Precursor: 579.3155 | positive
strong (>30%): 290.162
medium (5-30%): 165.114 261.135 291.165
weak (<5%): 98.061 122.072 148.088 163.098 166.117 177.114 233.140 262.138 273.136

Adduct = [2M+H]+
Formula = C14H19N5O2
Smiles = O=C1CCC(C(=O)N2CCN(c3ncccn3)CC2)CN1
Instrument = Bruker timsTOF Pro 2
Collision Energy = 20/40/60 eV combined
Ccs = 232.9
